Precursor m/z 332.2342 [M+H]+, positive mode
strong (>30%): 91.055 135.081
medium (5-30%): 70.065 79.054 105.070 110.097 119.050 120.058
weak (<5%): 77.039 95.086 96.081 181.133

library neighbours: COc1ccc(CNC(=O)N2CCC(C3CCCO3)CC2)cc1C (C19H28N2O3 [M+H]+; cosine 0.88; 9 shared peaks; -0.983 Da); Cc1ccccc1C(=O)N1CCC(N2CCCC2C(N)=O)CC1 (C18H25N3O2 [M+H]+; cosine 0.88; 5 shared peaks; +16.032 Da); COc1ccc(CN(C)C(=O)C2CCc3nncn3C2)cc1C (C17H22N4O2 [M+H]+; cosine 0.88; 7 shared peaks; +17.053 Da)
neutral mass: 331.2260
formula: C19H29N3O2
fragments: 135.081 C9H11O+, 110.097 C7H12N+, 91.055 C7H7+
diagnostic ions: 91.055 = benzyl/tropylium; 77.039 = phenyl
smiles: COc1ccc(CNC(=O)N2CCCC3CN(C)CCC32)cc1C
instrument: Bruker timsTOF Pro 2
collision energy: 60 eV
ccs: 183.2
